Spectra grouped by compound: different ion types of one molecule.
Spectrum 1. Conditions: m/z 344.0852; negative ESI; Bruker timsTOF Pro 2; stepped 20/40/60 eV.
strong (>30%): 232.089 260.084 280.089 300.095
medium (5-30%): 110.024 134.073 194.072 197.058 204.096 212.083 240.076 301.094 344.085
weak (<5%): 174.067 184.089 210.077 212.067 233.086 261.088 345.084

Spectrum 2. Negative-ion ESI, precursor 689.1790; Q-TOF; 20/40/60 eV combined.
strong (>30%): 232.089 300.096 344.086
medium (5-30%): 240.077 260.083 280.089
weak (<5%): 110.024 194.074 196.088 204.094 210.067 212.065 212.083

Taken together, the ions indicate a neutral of 345.0925 from 344.0852 as [M-H]-; 345.0931 from 689.1790 as [2M-H]-.
- Assigned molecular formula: C14H14F3N3O4
- Fragment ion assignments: from the [2M-H]- precursor, 344.086 C14H13F3N3O4-; 210.067 C12H8N3O-; 194.074 C9H9FN3O-
- Assigned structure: FC(F)(F)C(NC(=O)c1cc(C(=O)O)co1)c1c(C)nn(C)c1C
